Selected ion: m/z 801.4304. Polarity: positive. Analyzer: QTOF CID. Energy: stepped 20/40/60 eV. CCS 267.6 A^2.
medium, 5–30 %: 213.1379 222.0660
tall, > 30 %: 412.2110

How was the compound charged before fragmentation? [2M+Na]+
Calculate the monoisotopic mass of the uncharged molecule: 389.2216
What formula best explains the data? C23H27N5O
Annotate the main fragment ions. 412.2110 C23H27N5NaO+; 222.0660 C13H8N3O+; 213.1379 C14H17N2+
Any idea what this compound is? 3-methyl-3-(1-phenylpiperidin-3-yl)-1-{[2-(1H-pyrazol-1-yl)phenyl]methyl}urea
Connectivity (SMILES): CN(C(=O)NCc1ccccc1-n1cccn1)C1CCCN(c2ccccc2)C1
